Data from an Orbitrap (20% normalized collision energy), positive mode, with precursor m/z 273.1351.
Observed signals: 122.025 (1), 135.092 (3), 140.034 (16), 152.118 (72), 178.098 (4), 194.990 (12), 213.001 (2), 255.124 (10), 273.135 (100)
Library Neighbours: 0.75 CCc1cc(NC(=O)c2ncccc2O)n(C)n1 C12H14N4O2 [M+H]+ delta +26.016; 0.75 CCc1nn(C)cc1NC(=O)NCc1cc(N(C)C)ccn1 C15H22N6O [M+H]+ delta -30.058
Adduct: [M+H]+
Formula: C14H16N4O2
Precursor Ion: C14H17N4O2+
Fragments: 255.124 C14H15N4O+; 178.098 C9H12N3O+; 152.118 C8H14N3+; 135.092 C8H11N2+
Rdbe: 9
Smiles: O=C(c1ccc[nH]c1=O)N1CCCC(c2ccn[nH]2)C1
